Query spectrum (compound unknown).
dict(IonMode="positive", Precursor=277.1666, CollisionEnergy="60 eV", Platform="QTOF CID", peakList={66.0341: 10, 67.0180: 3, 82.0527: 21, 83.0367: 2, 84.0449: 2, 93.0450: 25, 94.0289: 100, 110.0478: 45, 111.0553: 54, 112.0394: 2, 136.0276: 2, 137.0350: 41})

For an [M+H]+ ion, the uncharged species has mass 277.1666 - 1.0073 = 276.1593 Da.
10 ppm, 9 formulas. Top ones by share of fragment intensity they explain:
C11H21FN4O3 -1.6 ppm, 45%
C14H20N4O2 +2.5 ppm, 100%
C12H25N2O3P -3.5 ppm, 45%
C9H21ClN8 +5.6 ppm, 91%
C11H24N4O2S -9.7 ppm, 45%
C14H20N4O2 was retained as the molecular formula: +2.5 ppm, RDBE 7, best fragment agreement.
Working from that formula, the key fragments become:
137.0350 C6H5N2O2+, loss of C8H16N2
111.0553 C5H7N2O+, loss of C9H14N2O
110.0478 C5H6N2O+, loss of C9H15N2O
94.0289 C5H4NO+, loss of C9H17N3O
93.0450 C5H5N2+, loss of C9H16N2O2
82.0527 C4H6N2+, loss of C10H15N2O2
66.0341 C4H4N+, loss of C10H17N3O2
Identified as 3-tert-butyl-1-[3-(3-cyanopropoxy)pyridin-2-yl]urea (C14H20N4O2); SMILES: CC(C)(C)NC(=O)Nc1ncccc1OCCCC#N
